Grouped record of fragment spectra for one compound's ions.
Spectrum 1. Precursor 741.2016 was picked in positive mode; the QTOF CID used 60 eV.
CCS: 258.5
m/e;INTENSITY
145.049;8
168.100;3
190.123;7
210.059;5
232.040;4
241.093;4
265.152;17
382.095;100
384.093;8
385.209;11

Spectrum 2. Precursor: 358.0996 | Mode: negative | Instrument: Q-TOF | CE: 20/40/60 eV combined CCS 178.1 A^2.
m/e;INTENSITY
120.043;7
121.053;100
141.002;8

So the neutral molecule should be 359.1062 from 741.2016 as [2M+Na]+, 359.1069 from 358.0996 as [M-H]-.
Chemical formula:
C16H17N5O3S
Write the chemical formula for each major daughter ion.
from the [2M+Na]+ precursor, 382.095 C16H17N5NaO3S+
In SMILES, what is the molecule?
Cc1cc(-c2noc(C3CCCN3S(=O)(=O)c3ccccc3)n2)n[nH]1
